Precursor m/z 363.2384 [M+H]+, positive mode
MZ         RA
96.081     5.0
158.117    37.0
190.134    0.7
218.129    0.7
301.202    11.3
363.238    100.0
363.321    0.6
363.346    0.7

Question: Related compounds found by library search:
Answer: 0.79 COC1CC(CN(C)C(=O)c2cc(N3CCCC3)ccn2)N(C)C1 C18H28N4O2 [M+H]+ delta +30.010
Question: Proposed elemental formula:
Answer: C19H30N4O3
Question: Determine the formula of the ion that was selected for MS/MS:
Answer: C19H31N4O3+
Question: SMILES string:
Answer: O=C(CN1CCC(OCCO)CC1)Nc1ccc(N2CCCCC2)nc1
Question: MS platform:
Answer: Orbitrap ID-X
Question: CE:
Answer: 20% (normalized)
